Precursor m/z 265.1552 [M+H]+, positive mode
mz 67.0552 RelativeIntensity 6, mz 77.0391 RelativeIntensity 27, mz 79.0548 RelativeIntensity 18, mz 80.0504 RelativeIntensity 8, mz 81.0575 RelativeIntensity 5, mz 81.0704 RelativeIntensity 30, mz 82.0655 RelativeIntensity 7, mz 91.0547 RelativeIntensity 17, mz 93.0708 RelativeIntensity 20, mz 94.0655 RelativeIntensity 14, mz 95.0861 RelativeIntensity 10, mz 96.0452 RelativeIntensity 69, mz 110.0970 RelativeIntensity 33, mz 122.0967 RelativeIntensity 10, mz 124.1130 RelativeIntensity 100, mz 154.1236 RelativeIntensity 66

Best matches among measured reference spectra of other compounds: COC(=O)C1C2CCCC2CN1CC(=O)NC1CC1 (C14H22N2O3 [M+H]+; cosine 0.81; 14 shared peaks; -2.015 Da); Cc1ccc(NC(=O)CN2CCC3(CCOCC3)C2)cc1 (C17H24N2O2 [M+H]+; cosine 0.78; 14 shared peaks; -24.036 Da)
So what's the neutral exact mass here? 264.1474
What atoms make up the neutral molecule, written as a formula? C14H20N2O3
Top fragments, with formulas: 154.1236 C9H16NO+, 124.1130 C8H14N+, 96.0452 C5H6NO+
Identify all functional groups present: ester, methoxy, tertiary amine, pyrrolidine
Resolved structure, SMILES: COC(=O)C1C2CCCC2CN1Cc1ncc(C)o1
Identified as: methyl 2-[(5-methyl-1,3-oxazol-2-yl)methyl]-octahydrocyclopenta[c]pyrrole-1-carboxylate
MS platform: Bruker timsTOF Pro 2
CE: 60 eV
CCS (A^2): 159.6
